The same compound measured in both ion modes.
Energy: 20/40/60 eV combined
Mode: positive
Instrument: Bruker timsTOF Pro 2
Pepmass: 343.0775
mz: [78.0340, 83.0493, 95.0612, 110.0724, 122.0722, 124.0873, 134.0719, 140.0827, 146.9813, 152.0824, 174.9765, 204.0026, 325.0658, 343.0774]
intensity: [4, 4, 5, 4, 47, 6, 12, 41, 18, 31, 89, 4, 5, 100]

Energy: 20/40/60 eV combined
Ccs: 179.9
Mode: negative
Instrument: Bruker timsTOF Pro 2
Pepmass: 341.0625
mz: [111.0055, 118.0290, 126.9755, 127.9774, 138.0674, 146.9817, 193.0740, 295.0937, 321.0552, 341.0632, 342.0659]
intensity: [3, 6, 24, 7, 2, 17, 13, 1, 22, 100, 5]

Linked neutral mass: 342.0702 from 343.0775 as [M+H]+; 342.0698 from 341.0625 as [M-H]-
Q: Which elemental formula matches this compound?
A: C14H13ClF2N4O2
Q: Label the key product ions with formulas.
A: from the [M+H]+ precursor, 325.0658 C14H12ClF2N4O+, 174.9765 C7H2ClF2O+, 146.9813 C6H2ClF2+, 124.0873 C6H10N3+, 83.0493 C5H7O+
Q: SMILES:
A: O=C(NCC1CCOC1c1ncn[nH]1)c1cc(F)c(Cl)cc1F
